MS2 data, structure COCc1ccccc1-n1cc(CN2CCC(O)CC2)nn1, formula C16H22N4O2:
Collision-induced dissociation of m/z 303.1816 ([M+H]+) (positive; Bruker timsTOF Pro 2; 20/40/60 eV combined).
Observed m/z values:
strong (>30%): 243.149 114.092 [C6H12NO+] 144.081 303.182 [C16H23N4O2+] 130.066
medium (5-30%): 225.139 115.055 118.066 146.097 142.065 143.073 91.055 [C7H7+] 257.165 128.051
